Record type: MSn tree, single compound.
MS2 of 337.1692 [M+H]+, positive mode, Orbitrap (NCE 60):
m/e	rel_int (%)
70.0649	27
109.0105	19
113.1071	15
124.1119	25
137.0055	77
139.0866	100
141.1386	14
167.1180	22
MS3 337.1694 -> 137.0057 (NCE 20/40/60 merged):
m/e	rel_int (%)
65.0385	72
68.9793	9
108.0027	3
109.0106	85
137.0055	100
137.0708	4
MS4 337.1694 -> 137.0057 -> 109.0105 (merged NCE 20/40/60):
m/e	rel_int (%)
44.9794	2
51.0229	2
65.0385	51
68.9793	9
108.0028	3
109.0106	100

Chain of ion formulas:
C16H25N4O2S+ -(C9H20N4O)-> C7H5OS+ -(CO)-> C6H5S+
FORMULA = C16H24N4O2S
SMILES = NC(=O)NC(CC(=O)N1CCC(N2CCCC2)C1)c1cccs1
NAME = (3-{[1,3'-bipyrrolidin]-1'-yl}-3-oxo-1-(thiophen-2-yl)propyl)urea
